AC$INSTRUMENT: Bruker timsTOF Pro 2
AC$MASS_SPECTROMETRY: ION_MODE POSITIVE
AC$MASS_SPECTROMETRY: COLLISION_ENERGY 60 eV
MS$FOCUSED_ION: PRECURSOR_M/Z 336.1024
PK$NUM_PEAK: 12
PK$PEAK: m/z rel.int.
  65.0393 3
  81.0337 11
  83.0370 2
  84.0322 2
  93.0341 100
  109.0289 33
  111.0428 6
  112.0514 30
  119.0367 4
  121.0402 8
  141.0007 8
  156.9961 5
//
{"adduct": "[M+H]+", "formula": "C15H17N3O4S", "smiles": "O=S(=O)(Nc1ccc(O)nn1)c1ccc(OC2CCCC2)cc1"}
